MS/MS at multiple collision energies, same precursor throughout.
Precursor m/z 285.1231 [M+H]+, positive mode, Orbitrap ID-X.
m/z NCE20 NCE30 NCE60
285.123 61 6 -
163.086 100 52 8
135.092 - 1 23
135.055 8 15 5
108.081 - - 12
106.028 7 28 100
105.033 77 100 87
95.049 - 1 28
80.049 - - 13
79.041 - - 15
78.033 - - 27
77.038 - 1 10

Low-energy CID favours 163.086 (C9H11N2O+), whereas high-energy CID favours 106.028 (C6H4NO+).
So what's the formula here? C16H16N2O3. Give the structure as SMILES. c1ccccc1C(=O)OCCCNC(=O)c1ccncc1.
